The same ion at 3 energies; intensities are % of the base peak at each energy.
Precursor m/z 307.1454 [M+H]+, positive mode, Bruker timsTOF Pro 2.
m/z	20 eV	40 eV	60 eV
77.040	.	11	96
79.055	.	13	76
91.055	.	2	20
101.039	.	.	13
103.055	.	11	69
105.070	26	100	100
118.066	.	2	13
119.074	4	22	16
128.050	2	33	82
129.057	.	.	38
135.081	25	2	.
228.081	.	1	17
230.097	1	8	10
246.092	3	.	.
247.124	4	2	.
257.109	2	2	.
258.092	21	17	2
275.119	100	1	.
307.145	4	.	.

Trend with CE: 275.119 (C18H15N2O+) dominant early, 105.070 (C8H9+) dominant late.
Empirical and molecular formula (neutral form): C19H18N2O2. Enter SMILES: COCc1cccc(CNC(=O)c2nccc3ccccc23)c1.
